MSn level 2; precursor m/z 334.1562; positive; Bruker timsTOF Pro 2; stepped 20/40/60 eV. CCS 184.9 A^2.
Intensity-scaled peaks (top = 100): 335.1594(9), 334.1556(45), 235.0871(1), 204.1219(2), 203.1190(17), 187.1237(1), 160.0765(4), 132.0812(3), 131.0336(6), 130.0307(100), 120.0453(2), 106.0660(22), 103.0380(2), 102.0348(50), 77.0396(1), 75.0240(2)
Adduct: [M+H]+
Precursor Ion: C20H20N3O2+
Fragments: 203.1190 C12H15N2O+, 160.0765 C10H10NO+, 130.0307 C8H4NO+, 106.0660 C7H8N+, 102.0348 C7H4N+
Formula: C20H19N3O2
Groups: amide, lactam, nitrile, benzene ring
Smiles: CCN(C(=O)c1ccc(C#N)cc1)C1CCN(c2ccccc2)C1=O
